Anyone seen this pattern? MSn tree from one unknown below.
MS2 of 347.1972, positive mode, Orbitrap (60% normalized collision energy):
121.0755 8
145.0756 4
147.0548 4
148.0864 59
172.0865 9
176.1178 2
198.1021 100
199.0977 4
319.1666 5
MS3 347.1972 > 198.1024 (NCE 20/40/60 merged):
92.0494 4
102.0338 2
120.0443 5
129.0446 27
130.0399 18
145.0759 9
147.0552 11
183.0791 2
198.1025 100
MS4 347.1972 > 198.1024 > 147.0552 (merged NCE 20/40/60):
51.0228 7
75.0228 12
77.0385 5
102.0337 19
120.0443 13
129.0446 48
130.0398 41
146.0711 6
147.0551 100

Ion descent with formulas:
C20H23N6+ -(C8H11N3)-> C12H12N3+
{"adduct": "[M+H]+", "formula": "C20H22N6", "smiles": "c12ccccc1ncc(N1CCN(c3cc(C4CCC4)ncn3)CC1)n2"}
